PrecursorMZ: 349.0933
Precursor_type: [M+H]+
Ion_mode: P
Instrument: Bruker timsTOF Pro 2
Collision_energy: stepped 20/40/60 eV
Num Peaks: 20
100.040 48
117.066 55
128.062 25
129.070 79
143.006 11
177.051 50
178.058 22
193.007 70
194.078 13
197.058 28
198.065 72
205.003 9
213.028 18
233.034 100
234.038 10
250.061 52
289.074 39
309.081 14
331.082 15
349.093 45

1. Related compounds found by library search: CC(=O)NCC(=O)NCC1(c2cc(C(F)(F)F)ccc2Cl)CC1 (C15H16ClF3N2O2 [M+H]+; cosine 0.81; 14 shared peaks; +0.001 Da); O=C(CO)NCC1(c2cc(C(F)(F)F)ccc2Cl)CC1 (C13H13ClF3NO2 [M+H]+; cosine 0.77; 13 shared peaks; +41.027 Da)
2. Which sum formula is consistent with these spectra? C15H16ClF3N2O2
3. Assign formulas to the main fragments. 233.034 C11H9ClF3+, 129.070 C10H9+, 117.066 C4H9N2O2+
4. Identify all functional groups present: amide; benzene ring; trifluoromethyl; aryl chloride
5. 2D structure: CNC(=O)CC(=O)NCC1(c2cc(C(F)(F)F)ccc2Cl)CC1
